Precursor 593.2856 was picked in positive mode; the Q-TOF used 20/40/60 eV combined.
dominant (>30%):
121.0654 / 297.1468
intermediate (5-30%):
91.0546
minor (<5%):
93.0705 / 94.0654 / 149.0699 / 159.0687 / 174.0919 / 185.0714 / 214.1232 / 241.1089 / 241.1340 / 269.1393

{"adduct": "[2M+H]+", "formula": "C15H16N6O", "diagnostic_ions": "91.0546 = benzyl/tropylium", "smiles": "COc1ccccc1CN(c1ccc2nnnn2n1)C1CC1"}
